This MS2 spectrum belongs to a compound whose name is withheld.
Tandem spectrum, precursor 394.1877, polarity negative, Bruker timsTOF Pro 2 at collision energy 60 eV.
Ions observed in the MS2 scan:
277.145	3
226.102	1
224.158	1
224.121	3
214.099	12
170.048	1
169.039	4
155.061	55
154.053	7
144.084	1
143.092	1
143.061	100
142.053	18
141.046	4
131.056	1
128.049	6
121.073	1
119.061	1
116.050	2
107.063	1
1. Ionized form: [M+HCOO]-
2. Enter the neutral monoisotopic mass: 349.1903
3. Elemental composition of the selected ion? C21H24N5O3-
4. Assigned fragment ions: 277.145 C17H17N4-; 214.099 C12H12N3O-; 155.061 C10H7N2-; 154.053 C10H6N2-; 143.061 C9H7N2-; 141.046 C9H5N2-; 128.049 C9H6N-
5. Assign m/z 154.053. C10H6N2-
6. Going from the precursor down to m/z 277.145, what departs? C4H7NO3
7. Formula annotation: C20H23N5O
8. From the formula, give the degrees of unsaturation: 12
9. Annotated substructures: amide, aniline nitrogen, benzene ring, pyridine, pyrazole
10. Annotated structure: CCNC(=O)c1cc(NCc2c3c(nn2C)CCC3)nc2ccccc12
